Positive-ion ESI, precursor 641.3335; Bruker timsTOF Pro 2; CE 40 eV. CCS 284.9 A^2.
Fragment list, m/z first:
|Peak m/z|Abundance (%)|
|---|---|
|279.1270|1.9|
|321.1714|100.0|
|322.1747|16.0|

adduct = [2M+H]+
neutral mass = 320.1637
formula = C19H20N4O
fragments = 321.1714 C19H21N4O+
smiles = Cc1cc(-n2cncn2)ccc1C(=O)Nc1ccc(C(C)C)cc1
